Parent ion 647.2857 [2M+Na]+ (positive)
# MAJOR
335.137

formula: C18H20N2O3
fragments: 335.137 C18H20N2NaO3+
instrument: Bruker timsTOF Pro 2
collision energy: 20 eV
ccs: 260.5
